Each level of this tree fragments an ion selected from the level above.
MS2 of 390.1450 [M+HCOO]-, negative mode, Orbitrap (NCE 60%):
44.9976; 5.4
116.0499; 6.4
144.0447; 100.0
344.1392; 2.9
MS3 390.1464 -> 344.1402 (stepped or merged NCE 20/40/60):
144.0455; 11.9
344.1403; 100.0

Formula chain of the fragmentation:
C22H20N3O4- -(CH2O2)-> C21H18N3O2-
From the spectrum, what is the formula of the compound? C21H19N3O2. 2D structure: c1cccc2c1c(CCNC(=O)c1cc(=O)[nH]c3ccccc13)cn2C.
